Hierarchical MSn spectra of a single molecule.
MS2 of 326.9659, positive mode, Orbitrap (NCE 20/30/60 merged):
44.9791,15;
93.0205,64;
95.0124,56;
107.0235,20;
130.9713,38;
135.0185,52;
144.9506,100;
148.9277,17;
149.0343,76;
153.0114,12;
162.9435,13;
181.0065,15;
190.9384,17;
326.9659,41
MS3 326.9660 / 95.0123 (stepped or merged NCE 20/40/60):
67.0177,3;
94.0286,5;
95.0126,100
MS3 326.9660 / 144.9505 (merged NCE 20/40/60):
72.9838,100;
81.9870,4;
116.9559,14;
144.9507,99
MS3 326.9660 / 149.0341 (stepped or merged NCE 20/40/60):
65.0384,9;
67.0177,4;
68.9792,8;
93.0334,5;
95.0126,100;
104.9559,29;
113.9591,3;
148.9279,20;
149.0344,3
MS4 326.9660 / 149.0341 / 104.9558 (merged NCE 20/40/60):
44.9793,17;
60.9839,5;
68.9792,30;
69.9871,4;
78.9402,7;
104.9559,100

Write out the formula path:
C12H8ClN2O3S2+, minus C7H6N2O2S gives C5H2ClOS+
1. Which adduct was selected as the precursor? [M+H]+
2. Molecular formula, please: C12H7ClN2O3S2
3. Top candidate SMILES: O=C(CSc1nnc(-c2ccco2)o1)c1ccc(Cl)s1
